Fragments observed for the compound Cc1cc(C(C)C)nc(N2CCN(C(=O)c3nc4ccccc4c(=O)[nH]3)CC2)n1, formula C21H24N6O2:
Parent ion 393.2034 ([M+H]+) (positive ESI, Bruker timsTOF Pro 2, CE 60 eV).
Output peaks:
{90.0340, 97}
{117.0452, 85}
{135.0795, 160}
{135.0920, 44}
{136.0910, 60}
{145.0401, 999}
{147.0548, 64}
{148.0874, 124}
{152.1189, 57}
{162.1032, 440}
{163.1110, 511}
{172.0510, 184}
{176.1189, 48}
{178.1344, 837}
{188.1190, 77}
{189.1228, 76}
{204.1500, 80}
{205.1459, 132}
{216.0772, 82}
{247.1557, 66}
Collision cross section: 193.0
